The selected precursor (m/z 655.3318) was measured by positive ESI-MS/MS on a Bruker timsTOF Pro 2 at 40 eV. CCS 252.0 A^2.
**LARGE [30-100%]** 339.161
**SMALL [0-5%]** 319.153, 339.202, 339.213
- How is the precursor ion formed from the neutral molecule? [2M+Na]+
- What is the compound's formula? C14H22F2N4O2
